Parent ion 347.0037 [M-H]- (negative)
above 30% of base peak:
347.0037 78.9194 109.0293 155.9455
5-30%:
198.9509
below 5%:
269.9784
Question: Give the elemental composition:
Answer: C15H13BrN2O3
Question: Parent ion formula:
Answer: C15H12BrN2O3-
Question: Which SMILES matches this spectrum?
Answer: O=C(NCC1COc2ccccc2O1)c1ccncc1Br
Question: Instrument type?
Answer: Bruker timsTOF Pro 2
Question: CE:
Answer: 20 eV
Question: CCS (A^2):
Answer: 171.6
